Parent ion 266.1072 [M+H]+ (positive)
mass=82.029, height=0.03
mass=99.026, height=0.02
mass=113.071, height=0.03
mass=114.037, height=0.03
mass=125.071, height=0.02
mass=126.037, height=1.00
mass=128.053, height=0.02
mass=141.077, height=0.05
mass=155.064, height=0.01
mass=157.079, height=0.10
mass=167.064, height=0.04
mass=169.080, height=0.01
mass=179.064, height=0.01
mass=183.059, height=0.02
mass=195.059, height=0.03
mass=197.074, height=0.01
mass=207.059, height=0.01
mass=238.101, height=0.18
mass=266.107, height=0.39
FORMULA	C11H15N5OS
GROUPS	amide, thiazole
SMILES	CCc1cnc(CN(C)C(=O)c2cnnn2C)s1
NAME	N-[(5-ethyl-1,3-thiazol-2-yl)methyl]-N,1-dimethyl-1H-1,2,3-triazole-5-carboxamide
INSTRUMENT	Orbitrap ID-X
COLLISION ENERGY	NCE 15%
